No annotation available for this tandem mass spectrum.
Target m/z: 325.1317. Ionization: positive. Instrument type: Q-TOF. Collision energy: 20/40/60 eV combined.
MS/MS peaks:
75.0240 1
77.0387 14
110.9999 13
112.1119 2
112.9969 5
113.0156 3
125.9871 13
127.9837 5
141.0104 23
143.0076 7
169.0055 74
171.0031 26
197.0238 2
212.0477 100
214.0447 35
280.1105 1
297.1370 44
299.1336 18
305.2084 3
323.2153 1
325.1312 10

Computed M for [M+H]+: 325.1317 - 1.0073 = 324.1244
Formula: C16H21ClN2O3, +1.1 ppm, RDBE 7 (one of 48 candidates at 10 ppm).
Proposed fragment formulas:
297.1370 C15H22ClN2O2+, loss of carbon monoxide (CO)
212.0477 C10H11ClNO2+, loss of C6H11NO
169.0055 C8H6ClO2+, loss of C8H16N2O
141.0104 C7H6ClO+, loss of C9H16N2O2
125.9871 C6H3ClO+, loss of C10H19N2O2
110.9999 C6H4Cl+, loss of C10H18N2O3
77.0387 C6H5+, loss of C10H17ClN2O3; phenyl
Q: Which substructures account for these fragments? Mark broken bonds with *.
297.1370 *NCCN(C(=O)c1ccc(Cl)c(OC)c1)C(*)CC(C)C
212.0477 *CCN(*)C(=O)c1ccc(Cl)c(OC)c1
169.0055 *C(=O)c1ccc(Cl)c(OC)c1
141.0104 *c1ccc(Cl)c(OC)c1
Record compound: 4-(4-chloro-3-methoxybenzoyl)-3-(2-methylpropyl)piperazin-2-one [C16H21ClN2O3] C(C(C)C)C1C(=O)NCCN1C(=O)c1ccc(Cl)c(OC)c1
